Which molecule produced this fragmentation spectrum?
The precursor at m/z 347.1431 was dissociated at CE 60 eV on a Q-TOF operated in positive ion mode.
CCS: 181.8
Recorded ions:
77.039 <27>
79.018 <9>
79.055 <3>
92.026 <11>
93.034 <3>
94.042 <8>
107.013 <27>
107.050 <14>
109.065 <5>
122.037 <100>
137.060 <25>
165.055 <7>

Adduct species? [M+H]+. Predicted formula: C18H22N2O3S. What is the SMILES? COc1cc(OC)cc(C(=O)N2CCC(c3nc(C)cs3)CC2)c1.
